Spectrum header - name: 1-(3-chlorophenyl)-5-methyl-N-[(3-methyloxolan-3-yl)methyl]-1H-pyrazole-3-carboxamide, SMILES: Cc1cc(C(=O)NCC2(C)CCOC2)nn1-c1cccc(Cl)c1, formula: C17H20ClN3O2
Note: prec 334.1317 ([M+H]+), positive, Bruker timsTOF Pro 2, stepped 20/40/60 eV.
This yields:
(129.0576, 2%); (150.0110, 4%); (155.0609, 14%) (C10H7N2+); (156.0682, 9%) (C10H8N2+); (176.0138, 2%); (184.0640, 3%); (218.0485, 3%) (C11H9ClN3+); (219.0330, 100%) (C11H8ClN2O+); (248.0591, 3%) (C12H11ClN3O+); (334.1330, 55%) (C17H21ClN3O2+)
CCS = 182.2
